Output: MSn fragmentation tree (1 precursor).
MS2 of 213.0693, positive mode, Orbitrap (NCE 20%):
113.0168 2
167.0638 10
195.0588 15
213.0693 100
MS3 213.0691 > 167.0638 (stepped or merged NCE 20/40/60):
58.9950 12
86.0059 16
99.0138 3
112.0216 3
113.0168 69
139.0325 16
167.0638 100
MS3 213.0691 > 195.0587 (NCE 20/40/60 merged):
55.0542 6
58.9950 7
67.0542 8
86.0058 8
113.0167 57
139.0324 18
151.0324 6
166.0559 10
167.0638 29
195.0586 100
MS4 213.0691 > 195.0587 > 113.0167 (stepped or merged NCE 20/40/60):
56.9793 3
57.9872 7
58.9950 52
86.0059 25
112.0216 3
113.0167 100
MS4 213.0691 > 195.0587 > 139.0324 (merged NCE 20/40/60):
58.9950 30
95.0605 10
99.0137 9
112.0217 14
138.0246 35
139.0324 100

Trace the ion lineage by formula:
C9H13N2O2S+ -(CH2O2)-> C8H11N2S+
C9H13N2O2S+ -(H2O)-> C9H11N2OS+ -(C5H6O)-> C4H5N2S+
C9H13N2O2S+ -(H2O)-> C9H11N2OS+ -(C3H4O)-> C6H7N2S+
{"adduct": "[M+H]+", "formula": "C9H12N2O2S", "name": "1-(1,3-thiazol-2-yl)piperidine-4-carboxylic Acid", "smiles": "O=C(O)C1CCN(c2nccs2)CC1"}
